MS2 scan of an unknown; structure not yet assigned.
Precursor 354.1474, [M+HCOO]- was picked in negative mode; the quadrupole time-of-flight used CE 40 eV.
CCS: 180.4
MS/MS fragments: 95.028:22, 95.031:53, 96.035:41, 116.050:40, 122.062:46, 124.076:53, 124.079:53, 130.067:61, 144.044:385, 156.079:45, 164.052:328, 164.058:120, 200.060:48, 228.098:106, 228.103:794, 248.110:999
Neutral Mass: 309.1489
Precursor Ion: C16H21FN3O5-
Fragments: 248.110 C14H15FNO2-, 228.103 C14H14NO2-, 164.052 C9H7FNO-, 144.044 C9H6NO-, 124.076 C7H10NO-
Formula: C15H20FN3O3
Rdbe: 7
Groups: amide; urea; benzene ring; aryl fluoride
Smiles: NC(=O)NC(CC(=O)NCC1CCCO1)c1ccccc1F
